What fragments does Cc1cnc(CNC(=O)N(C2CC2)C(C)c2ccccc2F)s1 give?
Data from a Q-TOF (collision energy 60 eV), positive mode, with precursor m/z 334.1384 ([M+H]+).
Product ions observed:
(72.0032,5), (77.0389,33) "C6H5+", (85.0110,9), (102.0463,4), (103.0547,100) "C8H7+", (112.0220,82) "C5H6NS+", (123.0608,40) "C8H8F+"
CCS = 175.8
